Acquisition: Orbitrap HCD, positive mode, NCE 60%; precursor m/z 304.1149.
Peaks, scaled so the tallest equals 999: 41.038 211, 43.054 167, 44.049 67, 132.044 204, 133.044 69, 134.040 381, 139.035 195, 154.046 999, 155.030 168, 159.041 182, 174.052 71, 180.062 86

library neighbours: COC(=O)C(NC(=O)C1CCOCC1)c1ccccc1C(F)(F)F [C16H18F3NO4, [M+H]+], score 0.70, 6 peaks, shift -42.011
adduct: [M+H]+
formula: C14H16F3NO3
name: 2-methoxy-N-[(1r,3r)-3-hydroxycyclobutyl]-2-[2-(trifluoromethyl)phenyl]acetamide
smiles: COC(C(=O)NC1CC(O)C1)c1ccccc1C(F)(F)F
